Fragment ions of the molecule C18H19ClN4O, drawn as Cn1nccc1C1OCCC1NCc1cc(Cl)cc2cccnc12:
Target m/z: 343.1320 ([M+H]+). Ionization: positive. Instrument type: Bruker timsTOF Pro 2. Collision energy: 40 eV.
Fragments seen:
> 30 %: [176.027 [C10H7ClN+]]
5–30 %: [95.061 [C5H7N2+],141.058 [C10H7N+],123.056 [C6H7N2O+],151.087 [C8H11N2O+],123.093 [C7H11N2+],148.088 [C8H10N3+],149.095]
≤ 5 %: [137.096,121.076 [C7H9N2+],113.072 [C5H9N2O+],167.106,83.061 [C4H7N2+]]
